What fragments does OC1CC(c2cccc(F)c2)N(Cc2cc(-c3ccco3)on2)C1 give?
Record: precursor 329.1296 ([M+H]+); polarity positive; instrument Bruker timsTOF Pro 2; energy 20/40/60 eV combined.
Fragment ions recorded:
81.034 = 70 "C5H5O+", 95.013 = 267, 109.045 = 415 "C7H6F+", 122.060 = 72 "C7H8NO+", 127.055 = 83, 133.045 = 112 "C9H6F+", 146.053 = 158 "C10H7F+", 147.061 = 246 "C10H8F+", 149.076 = 92 "C10H10F+", 150.056 = 110, 162.072 = 267 "C10H9FN+", 163.079 = 234 "C10H10FN+", 176.088 = 177 "C11H11FN+", 194.098 = 565 "C11H13FNO+", 311.119 = 280 "C18H16FN2O2+", 329.130 = 1000 "C18H18FN2O3+"
Collision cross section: 178.2
